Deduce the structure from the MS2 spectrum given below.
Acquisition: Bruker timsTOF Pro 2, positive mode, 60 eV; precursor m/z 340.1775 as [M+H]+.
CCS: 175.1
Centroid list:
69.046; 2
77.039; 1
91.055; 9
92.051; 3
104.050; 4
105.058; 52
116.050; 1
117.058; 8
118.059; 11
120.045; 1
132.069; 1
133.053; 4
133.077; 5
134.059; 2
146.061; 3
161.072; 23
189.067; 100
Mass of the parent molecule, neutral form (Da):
339.1695
What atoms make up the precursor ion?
C18H22N5O2+
Main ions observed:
189.067 C10H9N2O2+; 161.072 C9H9N2O+; 133.077 C8H9N2+; 117.058 C8H7N+; 105.058 C7H7N+
What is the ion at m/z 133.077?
C8H9N2+
Seeing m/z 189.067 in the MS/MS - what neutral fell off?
C8H13N3
Based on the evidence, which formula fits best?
C18H21N5O2
Sum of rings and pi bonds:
11
Annotated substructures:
amide, urea, benzene ring, imidazole
Annotation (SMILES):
O=C(NC1CCCC1n1ccnc1)c1ccc(N2CCNC2=O)cc1
